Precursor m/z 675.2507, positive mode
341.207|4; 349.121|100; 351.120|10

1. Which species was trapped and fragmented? [2M+Na]+
2. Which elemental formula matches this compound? C15H22N2O4S
3. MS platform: Bruker timsTOF Pro 2
4. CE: 20/40/60 eV combined
5. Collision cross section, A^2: 258.1
